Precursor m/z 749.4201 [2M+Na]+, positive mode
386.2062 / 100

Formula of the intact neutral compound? C19H29N3O4
Fragment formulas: 386.2062 C19H29N3NaO4+
Rings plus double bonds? 7
Instrument: Bruker timsTOF Pro 2
CE: 40 eV
Collision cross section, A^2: 269.7
